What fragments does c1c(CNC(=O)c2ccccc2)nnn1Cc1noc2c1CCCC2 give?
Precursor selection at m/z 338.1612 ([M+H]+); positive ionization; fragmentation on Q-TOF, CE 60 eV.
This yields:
77.0386 100 <C6H5+> | 105.0339 48 <C7H5O+> | 104.0499 15 <C7H6N+> | 79.0542 12 <C6H7+> | 130.0660 7 | 91.0545 5 | 80.0496 3 <C5H6N+> | 93.0571 2 <C6H7N+>
CCS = 188.4
